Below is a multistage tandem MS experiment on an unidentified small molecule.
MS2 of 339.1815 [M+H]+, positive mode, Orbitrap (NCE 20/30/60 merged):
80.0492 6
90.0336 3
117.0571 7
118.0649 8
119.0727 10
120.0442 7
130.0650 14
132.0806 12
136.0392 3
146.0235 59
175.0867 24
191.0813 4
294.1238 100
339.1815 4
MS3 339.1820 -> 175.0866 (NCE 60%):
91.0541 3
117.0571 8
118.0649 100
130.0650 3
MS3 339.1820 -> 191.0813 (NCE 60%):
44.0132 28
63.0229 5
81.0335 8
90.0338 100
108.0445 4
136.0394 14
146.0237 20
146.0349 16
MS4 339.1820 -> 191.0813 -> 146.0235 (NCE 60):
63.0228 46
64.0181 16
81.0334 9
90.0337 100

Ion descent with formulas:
C19H23N4O2+ -(C9H12N2O)-> C10H11N2O+
C19H23N4O2+ -(C9H12N2)-> C10H11N2O2+ -(C2H7N)-> C8H4NO2+
From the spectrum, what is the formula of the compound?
C19H22N4O2
Annotation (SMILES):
c1cc(C(=O)NCC)ccc1NC(=O)N1CCCC1c1cccnc1
